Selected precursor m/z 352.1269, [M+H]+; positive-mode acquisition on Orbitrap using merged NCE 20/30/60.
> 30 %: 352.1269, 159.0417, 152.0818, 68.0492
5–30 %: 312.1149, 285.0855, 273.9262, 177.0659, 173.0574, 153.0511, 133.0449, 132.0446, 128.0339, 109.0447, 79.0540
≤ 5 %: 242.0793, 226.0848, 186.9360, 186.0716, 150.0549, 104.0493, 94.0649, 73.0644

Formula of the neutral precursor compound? C17H16F3N3O2. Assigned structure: O=C(NCc1cccc(C(F)(F)F)c1)c1ncoc1C1C2CNC1C2.
